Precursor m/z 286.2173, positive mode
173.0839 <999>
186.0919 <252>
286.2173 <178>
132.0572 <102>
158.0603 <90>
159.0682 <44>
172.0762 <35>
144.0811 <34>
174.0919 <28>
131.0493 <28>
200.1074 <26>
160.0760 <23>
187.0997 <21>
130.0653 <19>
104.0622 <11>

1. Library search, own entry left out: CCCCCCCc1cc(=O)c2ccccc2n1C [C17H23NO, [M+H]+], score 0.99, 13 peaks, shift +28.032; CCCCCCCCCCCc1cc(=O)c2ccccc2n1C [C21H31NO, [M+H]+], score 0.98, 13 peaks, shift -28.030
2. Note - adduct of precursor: [M+H]+
3. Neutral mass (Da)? 285.2093
4. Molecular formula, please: C19H27NO
5. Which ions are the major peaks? 186.0919 C12H12NO+; 173.0839 C11H11NO+; 172.0762 C11H10NO+; 159.0682 C10H9NO+; 158.0603 C10H8NO+
6. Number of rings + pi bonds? 7
7. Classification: Organoheterocyclic compounds > Quinolines and derivatives > Quinolones and derivatives
8. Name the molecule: 1-Methyl-2-nonylquinolin-4(1H)-one
9. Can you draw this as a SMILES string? CCCCCCCCCc1cc(=O)c2ccccc2n1C
10. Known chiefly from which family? Rutaceae
11. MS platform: Orbitrap ID-X
12. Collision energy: NCE 60%
